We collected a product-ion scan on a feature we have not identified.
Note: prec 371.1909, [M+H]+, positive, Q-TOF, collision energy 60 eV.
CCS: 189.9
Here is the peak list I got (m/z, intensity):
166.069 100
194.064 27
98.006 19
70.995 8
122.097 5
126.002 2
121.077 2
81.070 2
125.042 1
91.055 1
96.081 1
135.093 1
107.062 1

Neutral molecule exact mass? 370.1827
Elemental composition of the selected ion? C20H27N4OS+
Loss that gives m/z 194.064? C10H15N3
Which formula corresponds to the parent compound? C20H26N4OS
RDB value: 10
Groups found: amide, pyridine, thiazole
Assigned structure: Cc1nc(C2CCCC2)sc1C(=O)N1CCCN(c2ccccn2)CC1
